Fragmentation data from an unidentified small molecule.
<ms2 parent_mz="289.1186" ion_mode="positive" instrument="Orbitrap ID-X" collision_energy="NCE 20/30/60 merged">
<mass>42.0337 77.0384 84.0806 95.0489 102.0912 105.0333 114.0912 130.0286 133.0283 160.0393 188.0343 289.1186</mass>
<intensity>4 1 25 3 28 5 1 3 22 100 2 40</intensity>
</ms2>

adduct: [M+H]+
neutral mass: 288.1110
precursor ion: C15H17N2O4+
formula: C15H16N2O4
smiles: CCC1(O)CN(C(=O)CN2C(=O)c3ccccc3C2=O)C1
